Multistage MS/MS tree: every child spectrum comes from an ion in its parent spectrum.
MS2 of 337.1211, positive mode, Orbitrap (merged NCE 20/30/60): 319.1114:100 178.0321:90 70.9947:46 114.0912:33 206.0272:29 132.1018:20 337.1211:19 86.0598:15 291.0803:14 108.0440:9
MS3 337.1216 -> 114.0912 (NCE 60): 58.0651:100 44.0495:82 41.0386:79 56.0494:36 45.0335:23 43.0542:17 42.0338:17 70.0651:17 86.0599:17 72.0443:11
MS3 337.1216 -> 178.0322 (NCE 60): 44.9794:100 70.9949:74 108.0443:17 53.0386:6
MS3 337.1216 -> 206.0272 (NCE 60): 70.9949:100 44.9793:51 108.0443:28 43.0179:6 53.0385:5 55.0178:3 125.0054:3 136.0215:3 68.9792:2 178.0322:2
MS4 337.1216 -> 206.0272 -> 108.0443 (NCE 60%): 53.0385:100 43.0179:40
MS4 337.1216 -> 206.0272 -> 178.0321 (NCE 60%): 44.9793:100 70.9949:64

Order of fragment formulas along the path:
C16H21N2O4S+ -(C10H9NO3S)-> C6H12NO+
C16H21N2O4S+ -(C7H13NO3)-> C9H8NOS+
C16H21N2O4S+ -(C6H13NO2)-> C10H8NO2S+ -(C4H2OS)-> C6H6NO+
C16H21N2O4S+ -(C6H13NO2)-> C10H8NO2S+ -(CO)-> C9H8NOS+
ADDUCT: [M+H]+
FORMULA: C16H20N2O4S
SMILES: Cc1ccc(-c2nc(CC(=O)N3CCOCC3CCO)cs2)o1
